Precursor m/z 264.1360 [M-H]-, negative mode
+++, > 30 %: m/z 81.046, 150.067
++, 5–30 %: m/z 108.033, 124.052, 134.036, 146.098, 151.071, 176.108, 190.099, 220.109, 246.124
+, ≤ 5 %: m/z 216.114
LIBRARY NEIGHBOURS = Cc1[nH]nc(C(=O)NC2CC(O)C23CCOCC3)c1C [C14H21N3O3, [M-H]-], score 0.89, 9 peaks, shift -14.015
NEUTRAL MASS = 265.1426
CANDIDATE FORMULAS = C10H20FN3O4 (-1.9 ppm), C13H19N3O3 (+2.4 ppm), C11H21F2N3S (+3.2 ppm), C7H20N7O2P (+6.3 ppm), C13H22ClF2N (+9.0 ppm); 10 CHNOPSFCl formulas within 10 ppm
FORMULA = C13H19N3O3
FRAGMENTS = 246.124 C13H16N3O2-, 220.109 C11H14N3O2-, 190.099 C10H12N3O-, 150.067 C7H8N3O-, 134.036 C6H4N3O-, 124.052 C5H6N3O-, 108.033 C5H4N2O-, 81.046 C4H5N2-
NEUTRAL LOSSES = H2O (water) to 246.124
GROUPS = amide, alcohol, pyrazole
NAME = N-[(1R,3R)-3-hydroxy-7-oxaspiro[3.5]nonan-1-yl]-4-methyl-1H-pyrazole-3-carboxamide
SMILES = Cc1c[nH]nc1C(=O)NC1CC(O)C12CCOCC2
INSTRUMENT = Bruker timsTOF Pro 2
COLLISION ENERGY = 40 eV
CCS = 165.4
